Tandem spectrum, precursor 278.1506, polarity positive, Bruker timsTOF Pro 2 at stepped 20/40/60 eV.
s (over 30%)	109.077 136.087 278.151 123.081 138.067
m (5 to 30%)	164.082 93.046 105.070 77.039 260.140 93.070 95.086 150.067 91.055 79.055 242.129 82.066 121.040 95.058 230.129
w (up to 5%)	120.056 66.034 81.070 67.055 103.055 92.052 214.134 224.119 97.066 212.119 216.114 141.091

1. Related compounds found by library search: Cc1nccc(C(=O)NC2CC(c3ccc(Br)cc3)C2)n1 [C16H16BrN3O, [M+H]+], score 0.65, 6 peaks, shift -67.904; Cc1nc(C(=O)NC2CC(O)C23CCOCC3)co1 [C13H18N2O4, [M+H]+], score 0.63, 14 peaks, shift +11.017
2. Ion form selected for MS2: [M+H]+
3. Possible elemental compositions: C14H19N3O3 (+2.5 ppm), C12H24NO4P (-3.5 ppm), C14H19F4N (-7.4 ppm), C14H22ClF2N (+8.8 ppm); 12 CHNOPSFCl formulas within 10 ppm
4. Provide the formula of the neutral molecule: C14H19N3O3
5. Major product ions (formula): 260.140 C14H18N3O2+; 164.082 C8H10N3O+; 138.067 C6H8N3O+; 136.087 C7H10N3+; 123.081 C8H11O+; 105.070 C8H9+; 93.046 C5H5N2+; 77.039 C6H5+
6. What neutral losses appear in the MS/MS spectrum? H2O (water) to 260.140
7. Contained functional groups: amide, alcohol, pyrimidine
8. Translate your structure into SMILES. Cc1cc(C(=O)NC2CC(O)C23CCOCC3)ncn1
